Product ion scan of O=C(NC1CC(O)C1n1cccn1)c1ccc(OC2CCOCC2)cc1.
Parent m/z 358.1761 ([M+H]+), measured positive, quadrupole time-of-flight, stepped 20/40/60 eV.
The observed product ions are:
358.176  26
205.087  58
121.029  100
93.034  13
